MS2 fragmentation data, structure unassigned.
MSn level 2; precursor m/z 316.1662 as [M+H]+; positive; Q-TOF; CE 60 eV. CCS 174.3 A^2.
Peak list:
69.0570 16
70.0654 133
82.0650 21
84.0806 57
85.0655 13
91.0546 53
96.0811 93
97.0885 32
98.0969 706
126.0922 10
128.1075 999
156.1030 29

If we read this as [M+H]+, the neutral should be 316.1662 - 1.0073 = 315.1589 Da.
34 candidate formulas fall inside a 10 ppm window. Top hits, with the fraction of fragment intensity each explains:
C10H21N9OS -0.2 ppm, 100%
C14H22FN3O4 -1.6 ppm, 100%
C17H21N3O3 +2.0 ppm, 100%
Equal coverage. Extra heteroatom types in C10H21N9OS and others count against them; C17H21N3O3 stands (+2.0 ppm, RDBE 9).
Consistent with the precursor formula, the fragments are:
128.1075 C7H14NO+, loss of C10H8N2O2
98.0969 C6H12N+, loss of C11H10N2O3
97.0885 C6H11N+, loss of C11H11N2O3
96.0811 C6H10N+, loss of C11H12N2O3
91.0546 C7H7+, loss of C10H15N3O3; benzyl/tropylium
84.0806 C5H10N+, loss of C12H12N2O3; tetrahydropyridinium (piperidine type)
70.0654 C4H8N+, loss of C13H14N2O3
Confirmed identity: methyl 1-[(3-benzyl-1,2,4-oxadiazol-5-yl)methyl]piperidine-2-carboxylate, C17H21N3O3, C1(C(=O)OC)CCCCN1Cc1nc(Cc2ccccc2)no1
